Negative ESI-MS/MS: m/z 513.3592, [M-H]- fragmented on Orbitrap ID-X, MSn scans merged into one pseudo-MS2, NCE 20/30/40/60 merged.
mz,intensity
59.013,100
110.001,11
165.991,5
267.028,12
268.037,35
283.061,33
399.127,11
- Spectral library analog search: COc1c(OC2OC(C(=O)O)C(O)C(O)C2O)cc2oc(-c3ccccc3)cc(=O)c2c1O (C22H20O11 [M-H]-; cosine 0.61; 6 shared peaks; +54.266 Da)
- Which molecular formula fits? C32H50O5
- What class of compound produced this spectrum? Lipids and lipid-like molecules > Prenol lipids
- Library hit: 3-O-acetyl-11-hydroxy-beta-boswellic acid
- Top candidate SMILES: CC(=O)OC1CCC2(C)C(CCC3(C)C2C(O)C=C2C4C(C)C(C)CCC4(C)CCC23C)C1(C)C(=O)O
- Which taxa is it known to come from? Boswellia sacra
